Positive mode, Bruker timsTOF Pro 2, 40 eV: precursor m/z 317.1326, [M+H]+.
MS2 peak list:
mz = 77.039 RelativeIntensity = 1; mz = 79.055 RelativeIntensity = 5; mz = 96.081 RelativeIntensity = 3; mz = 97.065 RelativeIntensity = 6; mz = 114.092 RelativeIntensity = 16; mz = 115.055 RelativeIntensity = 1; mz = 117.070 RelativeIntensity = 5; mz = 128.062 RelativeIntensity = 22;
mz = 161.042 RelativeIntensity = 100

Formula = C17H20N2O2S
Smiles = CC(NC(=O)NC1CC2CCC1O2)c1csc2ccccc12
